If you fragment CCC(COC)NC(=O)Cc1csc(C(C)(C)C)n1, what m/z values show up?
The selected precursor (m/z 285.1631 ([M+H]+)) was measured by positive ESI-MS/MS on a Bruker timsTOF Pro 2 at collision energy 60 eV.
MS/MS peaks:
70.995, 58
98.006, 100
112.021, 7
151.033, 6
154.069, 14
166.057, 4
167.040, 4
CCS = 172.6
